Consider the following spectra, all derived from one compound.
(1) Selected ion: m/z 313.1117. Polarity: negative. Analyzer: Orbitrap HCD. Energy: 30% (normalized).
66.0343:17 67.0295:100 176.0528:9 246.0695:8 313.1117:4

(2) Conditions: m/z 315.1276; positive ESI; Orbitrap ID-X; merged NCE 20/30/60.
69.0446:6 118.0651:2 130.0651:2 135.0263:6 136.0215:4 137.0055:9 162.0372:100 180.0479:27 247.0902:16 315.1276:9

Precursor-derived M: 314.1190 from 313.1117 as [M-H]-, 314.1203 from 315.1276 as [M+H]+.
Elemental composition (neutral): C16H18N4OS
Which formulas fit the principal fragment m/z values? from the [M-H]- precursor, 246.0695 C12H12N3OS-, 67.0295 C3H3N2-, 66.0343 C4H4N-
Identify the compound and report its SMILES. O=C(CC(c1ccsc1)n1cccc1)NCCn1ccnc1
What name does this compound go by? EiM08-39310
